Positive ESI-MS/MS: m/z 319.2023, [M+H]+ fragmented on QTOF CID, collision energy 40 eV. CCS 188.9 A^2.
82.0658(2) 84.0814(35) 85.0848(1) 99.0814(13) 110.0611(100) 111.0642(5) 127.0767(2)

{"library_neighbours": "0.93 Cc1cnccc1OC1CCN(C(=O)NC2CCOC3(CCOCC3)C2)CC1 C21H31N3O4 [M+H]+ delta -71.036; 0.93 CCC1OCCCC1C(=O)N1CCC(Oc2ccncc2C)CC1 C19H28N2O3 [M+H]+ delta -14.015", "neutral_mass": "318.1943", "formula": "C18H26N2O3", "smiles": "Cc1cnccc1OC1CCN(C(=O)C2CCCOC2C)CC1"}
